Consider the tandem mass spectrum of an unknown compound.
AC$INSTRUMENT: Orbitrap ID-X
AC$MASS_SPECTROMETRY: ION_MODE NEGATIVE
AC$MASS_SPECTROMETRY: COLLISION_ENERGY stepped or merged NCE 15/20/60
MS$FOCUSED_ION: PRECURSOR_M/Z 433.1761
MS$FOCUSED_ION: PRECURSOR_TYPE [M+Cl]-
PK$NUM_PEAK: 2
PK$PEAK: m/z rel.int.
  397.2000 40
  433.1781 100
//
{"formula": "C20H26N6O3", "smiles": "CN1C(=O)CC(C(=O)NCc2cccnc2N2CCOCC2)C1c1nccn1C"}
